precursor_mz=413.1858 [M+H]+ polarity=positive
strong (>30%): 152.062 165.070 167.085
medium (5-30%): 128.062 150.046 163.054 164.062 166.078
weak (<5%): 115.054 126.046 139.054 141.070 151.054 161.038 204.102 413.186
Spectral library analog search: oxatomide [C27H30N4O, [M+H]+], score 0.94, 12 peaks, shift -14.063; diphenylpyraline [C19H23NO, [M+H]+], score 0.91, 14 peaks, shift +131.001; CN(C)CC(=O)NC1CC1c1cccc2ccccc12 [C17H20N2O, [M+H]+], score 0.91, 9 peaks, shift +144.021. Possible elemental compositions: C26H24N2O3 (-0.4 ppm), C18H28N4O5S (+1.2 ppm), C11H25F5N8OS (-1.7 ppm), C16H30F2N4O2S2 (+1.7 ppm), C14H27F2N6O4P (-3.5 ppm); 67 CHNOPSFCl formulas within 5 ppm. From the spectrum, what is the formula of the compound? C26H24N2O3. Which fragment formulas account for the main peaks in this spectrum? 167.085 C13H11+, 166.078 C13H10+, 165.070 C13H9+, 164.062 C13H8+, 163.054 C13H7+, 152.062 C12H8+, 128.062 C10H8+, 115.054 C9H7+. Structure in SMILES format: O=C1OC2(CCN(C(=O)NC(c3ccccc3)c3ccccc3)CC2)c2ccccc21. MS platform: Orbitrap ID-X, MSn scans merged into one pseudo-MS2. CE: NCE 20/30/40/60 merged.
